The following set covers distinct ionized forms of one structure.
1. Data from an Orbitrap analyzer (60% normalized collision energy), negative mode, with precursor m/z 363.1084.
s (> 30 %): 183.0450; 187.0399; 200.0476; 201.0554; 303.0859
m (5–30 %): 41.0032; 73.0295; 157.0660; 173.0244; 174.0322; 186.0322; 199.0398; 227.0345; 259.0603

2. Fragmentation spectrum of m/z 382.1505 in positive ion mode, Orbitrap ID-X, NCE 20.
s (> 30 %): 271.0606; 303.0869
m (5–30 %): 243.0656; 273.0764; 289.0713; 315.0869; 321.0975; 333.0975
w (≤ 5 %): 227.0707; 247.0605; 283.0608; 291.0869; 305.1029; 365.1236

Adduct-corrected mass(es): 364.1157 from 363.1084 as [M-H]-; 364.1167 from 382.1505 as [M+NH4]+.
1. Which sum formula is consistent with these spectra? C18H20O8
2. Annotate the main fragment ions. from the [M-H]- precursor, 303.0859 C16H15O6-, 201.0554 C12H9O3-, 200.0476 C12H8O3-, 187.0399 C11H7O3-, 183.0450 C12H7O2-
3. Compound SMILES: COC(=O)CC1CC2(C(=O)c3c(O)cccc3C2(O)C(=O)OC)C(C)O1
